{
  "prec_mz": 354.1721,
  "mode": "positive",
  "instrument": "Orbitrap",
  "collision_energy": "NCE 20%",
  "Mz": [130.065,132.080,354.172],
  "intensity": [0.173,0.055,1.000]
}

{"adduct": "[M+H]+", "formula": "C19H20FN5O", "groups": "amide; benzene ring; indole; piperazine; pyrimidine; aryl fluoride", "smiles": "Cc1ncnc(N2CCN(C(=O)Cn3ccc4ccccc43)CC2)c1F"}
